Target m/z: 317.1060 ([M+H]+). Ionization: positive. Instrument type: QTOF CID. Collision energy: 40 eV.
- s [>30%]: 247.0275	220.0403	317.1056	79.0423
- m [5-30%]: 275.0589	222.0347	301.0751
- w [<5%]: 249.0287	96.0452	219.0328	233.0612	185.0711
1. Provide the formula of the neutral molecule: C17H17ClN2O2
2. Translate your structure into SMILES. CC(C(=O)Nc1ccc(Oc2ccncc2)c(Cl)c1)C1CC1
